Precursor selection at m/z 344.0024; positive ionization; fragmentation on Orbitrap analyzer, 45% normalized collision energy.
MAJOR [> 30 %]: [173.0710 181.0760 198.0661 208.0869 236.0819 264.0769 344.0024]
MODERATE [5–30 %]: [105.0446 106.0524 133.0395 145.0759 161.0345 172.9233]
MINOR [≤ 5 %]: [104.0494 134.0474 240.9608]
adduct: [M+H]+
precursor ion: C15H11BrN3O2+
neutral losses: BrH (hydrogen bromide) to 264.0769
formula: C15H10BrN3O2
rdbe: 12
groups: amide; benzene ring; furan; pyrimidine; aryl bromide
smiles: O=C(Nc1cnc(-c2ccccc2)nc1)c1ccc(Br)o1
